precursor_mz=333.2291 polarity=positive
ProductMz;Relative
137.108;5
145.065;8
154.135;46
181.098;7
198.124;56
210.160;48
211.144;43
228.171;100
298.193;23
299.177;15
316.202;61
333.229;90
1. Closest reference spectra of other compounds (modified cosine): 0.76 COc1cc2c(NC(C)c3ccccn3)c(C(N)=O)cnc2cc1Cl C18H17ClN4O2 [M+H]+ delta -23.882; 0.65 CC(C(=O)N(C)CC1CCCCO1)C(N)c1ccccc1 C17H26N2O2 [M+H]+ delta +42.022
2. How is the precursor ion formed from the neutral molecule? [M+H]+
3. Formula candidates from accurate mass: C18H28N4O2 (+1.8 ppm), C18H36OS2 (+3.2 ppm), C15H32N4O2S (-8.3 ppm); 16 CHNOPSFCl formulas within 10 ppm
4. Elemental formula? C18H28N4O2
5. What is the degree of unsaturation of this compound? 7
6. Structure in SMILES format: CC(C(=O)N1CCCC(C(=O)NCCN)C1)C(N)c1ccccc1
7. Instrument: Bruker timsTOF Pro 2
8. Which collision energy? 20 eV
9. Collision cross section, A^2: 178.8
